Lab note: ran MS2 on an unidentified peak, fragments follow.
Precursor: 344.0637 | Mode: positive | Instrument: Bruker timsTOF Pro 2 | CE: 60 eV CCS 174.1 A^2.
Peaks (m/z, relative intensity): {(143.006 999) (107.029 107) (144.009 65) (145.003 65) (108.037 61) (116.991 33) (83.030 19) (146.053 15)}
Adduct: [M+H]+
Write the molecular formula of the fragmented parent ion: C14H16ClFN3O2S+
Which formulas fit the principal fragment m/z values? 143.006 C7H5ClF+; 108.037 C7H5F+; 107.029 C7H4F+
Which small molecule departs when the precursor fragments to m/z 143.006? C7H11N3O2S
State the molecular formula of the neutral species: C14H15ClFN3O2S
Moieties: amide; methoxy; benzene ring; aryl fluoride; aryl chloride
Connectivity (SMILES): COCCN(Cc1ccc(F)cc1Cl)C(=O)c1snnc1C
